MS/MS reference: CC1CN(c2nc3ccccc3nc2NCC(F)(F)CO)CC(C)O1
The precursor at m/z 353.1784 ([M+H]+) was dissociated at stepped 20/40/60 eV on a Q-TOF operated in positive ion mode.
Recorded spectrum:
major (over 30%): 353.1805 | moderate (5 to 30%): 170.0695, 171.0674, 184.0826, 185.0847, 240.0951, 266.0982, 295.1376
